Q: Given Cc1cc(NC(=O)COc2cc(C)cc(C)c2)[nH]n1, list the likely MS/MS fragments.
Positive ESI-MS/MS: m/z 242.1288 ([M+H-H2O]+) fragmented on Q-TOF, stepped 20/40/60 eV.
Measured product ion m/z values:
# m/z | Relative
77.039 | 0.11
79.055 | 0.11
91.055 | 0.30
105.070 | 0.15
107.085 | 0.09
108.056 | 0.16
115.054 | 0.16
117.058 | 0.21
117.071 | 0.13
131.050 | 0.05
132.081 | 0.10
135.081 | 0.91
145.065 | 0.07
160.076 | 0.75
215.119 | 0.08
242.130 | 1.00
CCS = 152.4
